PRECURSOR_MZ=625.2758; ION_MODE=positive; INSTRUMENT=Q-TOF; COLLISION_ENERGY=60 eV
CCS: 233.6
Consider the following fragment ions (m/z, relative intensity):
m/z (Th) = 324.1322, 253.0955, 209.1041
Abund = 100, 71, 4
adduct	[2M+Na]+
formula	C16H19N3O3
smiles	Cc1cc(C)cc(-n2nc(C(=O)OC(C)C(N)=O)cc2C)c1
